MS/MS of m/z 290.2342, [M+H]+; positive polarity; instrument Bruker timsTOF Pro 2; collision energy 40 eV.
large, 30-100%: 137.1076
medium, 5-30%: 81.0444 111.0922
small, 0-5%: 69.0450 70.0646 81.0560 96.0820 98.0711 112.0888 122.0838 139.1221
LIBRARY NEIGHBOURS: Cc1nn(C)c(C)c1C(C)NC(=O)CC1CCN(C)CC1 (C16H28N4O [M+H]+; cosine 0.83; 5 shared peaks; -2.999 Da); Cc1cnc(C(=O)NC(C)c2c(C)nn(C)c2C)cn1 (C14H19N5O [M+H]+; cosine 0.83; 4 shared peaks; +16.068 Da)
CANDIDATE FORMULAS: C16H27N5 (+1.0 ppm), C13H28FN5O (-3.0 ppm), C15H32ClN3 (-5.4 ppm); 4 CHNOPSFCl formulas within 10 ppm
FORMULA: C16H27N5
FRAGMENTS: 137.1076 C8H13N2+; 111.0922 C6H11N2+; 81.0444 C4H5N2+
SMILES: CC(C)(C)n1cc(CNC(C)c2c(C)nn(C)c2C)cn1
